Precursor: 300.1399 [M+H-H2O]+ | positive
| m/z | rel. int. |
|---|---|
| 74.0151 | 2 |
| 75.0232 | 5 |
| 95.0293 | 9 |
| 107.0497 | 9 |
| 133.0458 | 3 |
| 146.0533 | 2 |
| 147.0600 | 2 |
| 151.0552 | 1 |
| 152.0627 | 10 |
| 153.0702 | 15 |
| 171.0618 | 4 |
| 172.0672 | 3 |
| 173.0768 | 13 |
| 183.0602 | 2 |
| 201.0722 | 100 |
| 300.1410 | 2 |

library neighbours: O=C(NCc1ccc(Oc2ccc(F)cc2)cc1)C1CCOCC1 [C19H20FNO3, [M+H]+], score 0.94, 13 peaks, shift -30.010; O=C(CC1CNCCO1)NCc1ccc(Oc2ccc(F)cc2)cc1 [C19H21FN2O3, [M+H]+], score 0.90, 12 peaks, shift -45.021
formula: C18H20FNO3
fragments: 201.0722 C13H10FO+; 173.0768 C12H10F+; 153.0702 C12H9+; 107.0497 C7H7O+; 95.0293 C6H4F+
diagnostic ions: 107.0497 = hydroxybenzyl
smiles: CC(O)CCC(=O)NCc1ccc(Oc2ccc(F)cc2)cc1
instrument: Bruker timsTOF Pro 2
collision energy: stepped 20/40/60 eV
ccs: 179.2
